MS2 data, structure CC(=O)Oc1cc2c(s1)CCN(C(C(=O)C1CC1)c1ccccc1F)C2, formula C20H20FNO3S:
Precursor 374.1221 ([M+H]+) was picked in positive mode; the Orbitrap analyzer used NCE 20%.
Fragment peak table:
ABUNDANT, above 30% of base peak: 206.098. LESS ABUNDANT, 5-30%: 177.071. LOW ABUNDANCE, below 5%: 332.112 / 374.123.
